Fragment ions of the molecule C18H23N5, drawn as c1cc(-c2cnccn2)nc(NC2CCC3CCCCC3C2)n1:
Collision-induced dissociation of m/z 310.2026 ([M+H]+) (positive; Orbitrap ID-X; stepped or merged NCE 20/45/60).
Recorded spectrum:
#mass/charge	RA (%)
55.0540	3
67.0539	12
69.0444	11
69.0695	3
79.0539	4
81.0696	32
95.0852	27
132.0554	3
133.0632	11
174.0775	100
310.2029	86
